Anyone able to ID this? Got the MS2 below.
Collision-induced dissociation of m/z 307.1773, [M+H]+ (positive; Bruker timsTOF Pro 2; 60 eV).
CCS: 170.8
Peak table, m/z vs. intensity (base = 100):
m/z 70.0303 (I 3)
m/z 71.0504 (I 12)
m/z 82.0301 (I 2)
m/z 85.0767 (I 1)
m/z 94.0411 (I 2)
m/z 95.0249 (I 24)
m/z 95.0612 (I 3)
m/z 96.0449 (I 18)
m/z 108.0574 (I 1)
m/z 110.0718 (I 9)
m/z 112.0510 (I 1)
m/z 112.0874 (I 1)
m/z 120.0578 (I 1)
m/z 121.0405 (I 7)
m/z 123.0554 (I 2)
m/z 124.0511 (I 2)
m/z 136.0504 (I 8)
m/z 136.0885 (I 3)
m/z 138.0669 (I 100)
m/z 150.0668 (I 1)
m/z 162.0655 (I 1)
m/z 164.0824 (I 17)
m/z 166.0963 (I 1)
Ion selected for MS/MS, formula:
C15H23N4O3+
Which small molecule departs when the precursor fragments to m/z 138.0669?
C9H15NO2
Composition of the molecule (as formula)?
C15H22N4O3
2D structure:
CCOc1ccnc(N2CCN(C(=O)C3CCCO3)CC2)n1
